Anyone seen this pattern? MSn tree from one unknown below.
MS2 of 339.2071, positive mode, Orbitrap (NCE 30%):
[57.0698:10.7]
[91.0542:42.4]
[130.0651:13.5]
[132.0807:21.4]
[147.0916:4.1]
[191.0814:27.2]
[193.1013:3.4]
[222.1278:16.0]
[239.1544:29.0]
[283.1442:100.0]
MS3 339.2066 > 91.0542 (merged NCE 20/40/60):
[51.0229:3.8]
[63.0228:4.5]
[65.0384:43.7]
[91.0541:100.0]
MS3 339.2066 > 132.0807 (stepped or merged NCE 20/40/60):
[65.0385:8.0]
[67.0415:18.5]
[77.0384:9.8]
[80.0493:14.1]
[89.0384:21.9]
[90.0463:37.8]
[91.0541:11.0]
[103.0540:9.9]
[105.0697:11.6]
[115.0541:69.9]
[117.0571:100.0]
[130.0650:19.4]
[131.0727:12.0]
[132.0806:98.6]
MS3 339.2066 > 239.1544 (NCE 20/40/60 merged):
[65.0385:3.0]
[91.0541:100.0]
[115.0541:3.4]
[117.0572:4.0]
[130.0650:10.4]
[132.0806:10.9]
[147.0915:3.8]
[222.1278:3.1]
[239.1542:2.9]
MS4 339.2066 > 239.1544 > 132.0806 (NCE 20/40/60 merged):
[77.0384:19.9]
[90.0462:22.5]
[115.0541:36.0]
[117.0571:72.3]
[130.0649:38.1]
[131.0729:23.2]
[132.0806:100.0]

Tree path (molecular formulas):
C21H27N2O2+ -(C14H20N2O2)-> C7H7+
C21H27N2O2+ -(C12H17NO2)-> C9H10N+
C21H27N2O2+ -(C5H8O2)-> C16H19N2+ -(C7H9N)-> C9H10N+
What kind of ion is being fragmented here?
[M+H]+
MolecularFormula:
C21H26N2O2
Structure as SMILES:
CC(C)(C)OC(=O)NCc1cccc2c1CN(Cc1ccccc1)C2
